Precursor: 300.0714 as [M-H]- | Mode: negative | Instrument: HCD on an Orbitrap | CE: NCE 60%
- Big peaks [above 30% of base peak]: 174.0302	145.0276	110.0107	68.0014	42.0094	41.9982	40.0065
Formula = C11H10F3N5O2
Smiles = COC(C(=O)Nc1nn[nH]n1)c1ccccc1C(F)(F)F
